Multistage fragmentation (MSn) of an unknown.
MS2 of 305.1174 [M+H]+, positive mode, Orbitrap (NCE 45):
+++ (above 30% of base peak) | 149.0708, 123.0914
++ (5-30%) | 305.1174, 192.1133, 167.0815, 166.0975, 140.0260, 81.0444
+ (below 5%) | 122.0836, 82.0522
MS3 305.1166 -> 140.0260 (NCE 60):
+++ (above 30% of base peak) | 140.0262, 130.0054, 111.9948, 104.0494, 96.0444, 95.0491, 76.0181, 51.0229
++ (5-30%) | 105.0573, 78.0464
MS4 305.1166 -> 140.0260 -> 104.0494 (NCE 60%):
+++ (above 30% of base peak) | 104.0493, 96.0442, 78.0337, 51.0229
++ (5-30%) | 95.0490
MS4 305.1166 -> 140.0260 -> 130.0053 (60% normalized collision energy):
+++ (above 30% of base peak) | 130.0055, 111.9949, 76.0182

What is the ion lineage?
C15H18ClN4O+ -(C8H11N3O)-> C7H7ClN+ -(ClH)-> C7H6N+
Formula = C15H17ClN4O
Smiles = CC(NC(=O)c1cnc2n1CCCC2)c1ccc(Cl)cn1
